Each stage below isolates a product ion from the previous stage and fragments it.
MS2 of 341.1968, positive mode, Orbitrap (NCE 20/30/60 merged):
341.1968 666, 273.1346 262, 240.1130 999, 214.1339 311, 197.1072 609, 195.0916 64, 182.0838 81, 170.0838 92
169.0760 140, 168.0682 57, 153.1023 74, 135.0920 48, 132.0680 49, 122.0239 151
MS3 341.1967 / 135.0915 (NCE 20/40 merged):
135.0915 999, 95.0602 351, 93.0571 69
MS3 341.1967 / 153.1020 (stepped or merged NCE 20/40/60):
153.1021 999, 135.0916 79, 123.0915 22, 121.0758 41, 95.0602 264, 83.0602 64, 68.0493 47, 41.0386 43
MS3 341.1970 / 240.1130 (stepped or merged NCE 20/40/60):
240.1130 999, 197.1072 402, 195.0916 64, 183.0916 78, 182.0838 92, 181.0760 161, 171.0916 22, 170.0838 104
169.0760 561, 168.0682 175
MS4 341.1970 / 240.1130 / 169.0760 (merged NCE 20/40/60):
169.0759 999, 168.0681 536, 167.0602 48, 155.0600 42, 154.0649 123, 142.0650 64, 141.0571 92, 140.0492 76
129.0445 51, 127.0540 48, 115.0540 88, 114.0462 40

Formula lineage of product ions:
C19H25N4O2+, minus C11H14N2O2 gives C8H11N2+
C19H25N4O2+, minus C11H12N2O gives C8H13N2O+
C19H25N4O2+, minus C5H11NO gives C14H14N3O+, minus C3H5NO gives C11H9N2+
{"adduct": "[M+H]+", "formula": "C19H24N4O2", "smiles": "O=C(NCC1CCCO1)N1CCC(c2ccc3cccnc3n2)CC1"}
